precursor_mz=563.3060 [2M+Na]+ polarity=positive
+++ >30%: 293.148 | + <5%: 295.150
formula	C13H22N2O4
instrument	Bruker timsTOF Pro 2
collision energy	20 eV
ccs	216.0
